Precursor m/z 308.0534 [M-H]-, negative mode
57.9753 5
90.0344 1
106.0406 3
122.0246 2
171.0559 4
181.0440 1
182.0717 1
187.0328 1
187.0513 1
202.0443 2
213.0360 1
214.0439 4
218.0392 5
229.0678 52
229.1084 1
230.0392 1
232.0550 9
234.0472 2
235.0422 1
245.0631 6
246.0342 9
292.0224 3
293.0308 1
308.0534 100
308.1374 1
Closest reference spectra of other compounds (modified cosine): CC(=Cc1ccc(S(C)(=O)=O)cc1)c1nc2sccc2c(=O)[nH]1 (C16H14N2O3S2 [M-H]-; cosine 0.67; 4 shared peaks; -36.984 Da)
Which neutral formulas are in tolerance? C13H15N3O2S2 (+0.3 ppm), C12H15Cl2F2N3 (-1.4 ppm), C12H11N3O7 (+3.2 ppm); 35 CHNOPSFCl formulas within 5 ppm
Neutral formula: C13H15N3O2S2
Peak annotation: 246.0342 C11H8N3O2S-, 232.0550 C11H10N3OS-, 229.0678 C12H11N3S-
How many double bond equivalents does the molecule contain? 8
Assigned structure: CSc1ncc(C)c(Nc2ccc(S(C)(=O)=O)cc2)n1
Which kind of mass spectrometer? Orbitrap ID-X
Energy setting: NCE 20/45/60 merged
